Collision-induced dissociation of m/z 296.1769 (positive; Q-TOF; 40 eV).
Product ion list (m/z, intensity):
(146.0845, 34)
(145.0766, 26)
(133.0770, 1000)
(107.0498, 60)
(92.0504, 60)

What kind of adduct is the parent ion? [M+H]+. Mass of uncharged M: 295.1685. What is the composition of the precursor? C18H22N3O+. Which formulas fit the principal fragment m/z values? 146.0845 C9H10N2+, 133.0770 C8H9N2+, 107.0498 C7H7O+. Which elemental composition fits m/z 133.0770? C8H9N2+. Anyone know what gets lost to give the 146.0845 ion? C9H12NO. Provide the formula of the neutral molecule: C18H21N3O. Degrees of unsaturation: 10. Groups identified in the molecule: phenol, secondary amine, benzene ring, pyridine, imidazole. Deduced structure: Cc1ccc2ncc(CNC(C)Cc3cccc(O)c3)n2c1.
